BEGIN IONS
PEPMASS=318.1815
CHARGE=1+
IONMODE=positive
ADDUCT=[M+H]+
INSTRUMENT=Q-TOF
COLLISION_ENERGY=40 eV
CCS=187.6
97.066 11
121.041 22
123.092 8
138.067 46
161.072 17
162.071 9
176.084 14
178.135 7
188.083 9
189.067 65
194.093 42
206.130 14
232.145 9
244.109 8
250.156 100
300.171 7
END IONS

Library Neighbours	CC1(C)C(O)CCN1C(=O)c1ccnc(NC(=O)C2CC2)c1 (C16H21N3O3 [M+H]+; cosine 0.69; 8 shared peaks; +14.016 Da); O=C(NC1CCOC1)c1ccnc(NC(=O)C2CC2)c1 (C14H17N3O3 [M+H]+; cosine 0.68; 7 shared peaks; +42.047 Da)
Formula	C17H23N3O3
Fragments	250.156 C13H20N3O2+, 206.130 C11H16N3O+, 194.093 C9H12N3O2+, 189.067 C10H9N2O2+, 176.084 C9H10N3O+, 161.072 C9H9N2O+, 138.067 C6H8N3O+, 121.041 C6H5N2O+
Groups	amide; pyridine
Name	2-cyclopropaneamido-N-(2,4,5-trimethyloxolan-3-yl)pyridine-4-carboxamide
Smiles	CC1OC(C)C(NC(=O)c2ccnc(NC(=O)C3CC3)c2)C1C
